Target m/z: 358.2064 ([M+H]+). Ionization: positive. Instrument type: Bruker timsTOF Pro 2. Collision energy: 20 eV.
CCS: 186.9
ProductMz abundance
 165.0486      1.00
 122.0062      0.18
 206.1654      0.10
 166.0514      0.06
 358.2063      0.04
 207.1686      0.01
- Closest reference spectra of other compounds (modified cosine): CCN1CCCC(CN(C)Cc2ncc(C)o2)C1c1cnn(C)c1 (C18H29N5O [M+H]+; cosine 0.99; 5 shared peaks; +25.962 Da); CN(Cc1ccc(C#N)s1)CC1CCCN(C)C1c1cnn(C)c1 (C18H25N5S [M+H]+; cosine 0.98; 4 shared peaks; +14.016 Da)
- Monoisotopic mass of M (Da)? 357.1987
- Formulas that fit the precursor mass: C13H26F3N5O3 (+1.0 ppm), C19H27N5S (+1.1 ppm), C17H34Cl2FNO (-2.9 ppm), C15H27N5O5 (-5.9 ppm); 36 CHNOPSFCl formulas within 10 ppm
- Give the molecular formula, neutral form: C19H27N5S
- Propose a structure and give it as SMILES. CCN1CCCC(CN(C)Cc2ccc(C#N)s2)C1c1cnn(C)c1
